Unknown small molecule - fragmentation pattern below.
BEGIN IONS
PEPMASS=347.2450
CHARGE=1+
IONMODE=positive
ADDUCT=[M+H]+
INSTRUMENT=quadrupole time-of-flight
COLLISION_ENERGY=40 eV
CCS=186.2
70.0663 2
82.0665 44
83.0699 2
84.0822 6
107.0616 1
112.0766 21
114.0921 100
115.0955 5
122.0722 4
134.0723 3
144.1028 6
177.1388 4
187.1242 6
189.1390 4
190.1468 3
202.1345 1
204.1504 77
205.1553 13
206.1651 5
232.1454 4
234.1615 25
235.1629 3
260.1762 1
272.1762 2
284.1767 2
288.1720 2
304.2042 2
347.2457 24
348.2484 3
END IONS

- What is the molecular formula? C19H30N4O2
- Structural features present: amide, methoxy, tertiary amine, aniline nitrogen, pyridine, pyrrolidine
- 2D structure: COC1CC(C(=O)NCc2ccnc(N3CCCCCC3)c2)N(C)C1
